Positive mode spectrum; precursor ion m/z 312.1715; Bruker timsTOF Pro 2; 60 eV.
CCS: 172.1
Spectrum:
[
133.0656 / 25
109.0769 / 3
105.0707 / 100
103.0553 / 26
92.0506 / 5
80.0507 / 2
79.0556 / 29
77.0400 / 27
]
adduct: [M+H]+
formula: C18H21N3O2
smiles: Cc1cc(C)cc(C(=O)NCCC(=O)NCc2cccnc2)c1
